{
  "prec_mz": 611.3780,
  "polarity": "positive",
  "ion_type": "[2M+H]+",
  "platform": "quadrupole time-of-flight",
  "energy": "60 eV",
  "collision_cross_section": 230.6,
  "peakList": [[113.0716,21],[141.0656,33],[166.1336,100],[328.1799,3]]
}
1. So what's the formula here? C15H23N5O2
2. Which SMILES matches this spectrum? Cc1cc(C2CCCN(C(=O)CN3CCCNC3=O)C2)[nH]n1
